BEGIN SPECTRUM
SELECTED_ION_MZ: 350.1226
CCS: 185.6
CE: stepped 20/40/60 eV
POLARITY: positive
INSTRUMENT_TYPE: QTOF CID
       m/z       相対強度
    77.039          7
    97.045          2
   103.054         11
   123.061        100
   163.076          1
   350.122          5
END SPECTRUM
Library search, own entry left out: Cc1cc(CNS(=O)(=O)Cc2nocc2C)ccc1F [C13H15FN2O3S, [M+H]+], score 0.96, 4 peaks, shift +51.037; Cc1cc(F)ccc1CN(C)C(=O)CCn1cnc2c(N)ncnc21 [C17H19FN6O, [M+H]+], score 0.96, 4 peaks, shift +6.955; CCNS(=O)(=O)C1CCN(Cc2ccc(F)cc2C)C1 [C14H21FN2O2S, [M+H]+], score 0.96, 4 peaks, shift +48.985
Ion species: [M+H]+
From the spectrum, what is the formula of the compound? C18H20FNO3S
Peak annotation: 123.061 C8H8F+, 103.054 C8H7+, 77.039 C6H5+
Are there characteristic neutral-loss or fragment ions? 77.039 = phenyl
Substructures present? amide; sulfone; benzene ring; aryl fluoride
Can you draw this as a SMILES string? c1cc(CNC(=O)Cc2cccc(S(=O)(=O)CC)c2)cc(F)c1C
